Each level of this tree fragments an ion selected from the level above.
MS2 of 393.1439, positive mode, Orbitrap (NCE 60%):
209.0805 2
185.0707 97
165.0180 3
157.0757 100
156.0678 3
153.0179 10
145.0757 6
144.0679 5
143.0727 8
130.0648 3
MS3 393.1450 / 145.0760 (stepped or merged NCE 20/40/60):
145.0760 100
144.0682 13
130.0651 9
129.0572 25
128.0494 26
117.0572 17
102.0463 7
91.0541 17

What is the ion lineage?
C22H21N2O5+, minus C13H12O5 gives C9H9N2+
adduct: [M+H]+
formula: C22H20N2O5
smiles: CC1(C)CC(=O)c2c(O)cc(OCC(=O)Nc3cccc4ncccc34)cc2O1
name: 2-[(5-hydroxy-2,2-dimethyl-4-oxo-3,4-dihydro-2H-chromen-7-yl)oxy]-N-(5-quinolinyl)acetamide
